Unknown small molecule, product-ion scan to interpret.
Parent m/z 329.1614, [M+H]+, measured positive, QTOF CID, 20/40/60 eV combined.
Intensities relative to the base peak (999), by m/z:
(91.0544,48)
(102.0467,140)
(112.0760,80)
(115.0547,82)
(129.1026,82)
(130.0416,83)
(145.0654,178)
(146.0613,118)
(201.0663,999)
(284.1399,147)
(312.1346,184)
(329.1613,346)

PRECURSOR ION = C17H21N4O3+
FRAGMENTS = 312.1346 C17H18N3O3+, 284.1399 C16H18N3O2+, 201.0663 C11H9N2O2+
FORMULA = C17H20N4O3
GROUPS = amide, methoxy, benzene ring, piperidine, pyrazole
SMILES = COc1cccc(-c2cc(C(=O)N3CCC(C(N)=O)CC3)[nH]n2)c1
